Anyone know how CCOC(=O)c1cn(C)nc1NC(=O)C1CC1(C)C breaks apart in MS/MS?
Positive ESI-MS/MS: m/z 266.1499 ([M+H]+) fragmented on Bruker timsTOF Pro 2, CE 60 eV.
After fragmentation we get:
77.0389 ... 0.137 <C6H5+>
79.0548 ... 0.084 <C6H7+>
81.0456 ... 0.039 <C4H5N2+>
82.0431 ... 0.020 <C5H6O+>
93.0448 ... 0.020 <C5H5N2+>
97.0653 ... 0.479 <C6H9O+>
120.0569 ... 0.023 <C6H6N3+>
124.0511 ... 1.000 <C5H6N3O+>
150.0311 ... 0.039 <C6H4N3O2+>
158.0720 ... 0.034 <C9H8N3+>
